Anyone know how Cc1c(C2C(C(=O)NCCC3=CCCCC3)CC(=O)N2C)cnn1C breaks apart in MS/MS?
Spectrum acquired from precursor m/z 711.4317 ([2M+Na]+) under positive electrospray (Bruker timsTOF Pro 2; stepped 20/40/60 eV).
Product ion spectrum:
98.061 41 [C5H8NO+] / 149.061 297 [C9H9O2+] / 220.105 137 / 249.164 91 / 250.160 65 /
367.210 999 [C19H28N4NaO2+]
Ion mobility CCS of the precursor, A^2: 274.0
